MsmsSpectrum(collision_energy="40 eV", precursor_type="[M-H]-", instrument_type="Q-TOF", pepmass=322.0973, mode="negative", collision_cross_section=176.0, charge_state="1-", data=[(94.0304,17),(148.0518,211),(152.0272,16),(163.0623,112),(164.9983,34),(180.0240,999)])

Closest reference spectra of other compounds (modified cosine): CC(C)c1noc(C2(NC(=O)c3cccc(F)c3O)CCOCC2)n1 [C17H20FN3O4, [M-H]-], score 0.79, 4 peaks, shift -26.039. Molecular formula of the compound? C13H17N5O3S. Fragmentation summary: 180.0240 C7H6N3OS-, 148.0518 C7H6N3O-. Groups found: amide; imide; urea; thioether; furan. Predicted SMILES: CC(C)NC(=O)NC(=O)CSc1nnc(-c2ccco2)n1C.
